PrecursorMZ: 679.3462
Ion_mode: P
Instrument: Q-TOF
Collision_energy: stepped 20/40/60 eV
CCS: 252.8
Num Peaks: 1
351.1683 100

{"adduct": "[2M+Na]+", "formula": "C19H24N2O3"}
